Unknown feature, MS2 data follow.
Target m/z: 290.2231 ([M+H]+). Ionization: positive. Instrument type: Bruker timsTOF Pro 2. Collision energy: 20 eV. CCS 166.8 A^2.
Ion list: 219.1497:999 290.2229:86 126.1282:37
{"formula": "C17H27N3O", "smiles": "CN(C(=O)CCc1ccncc1)C(C)(C)CN1CCCC1"}
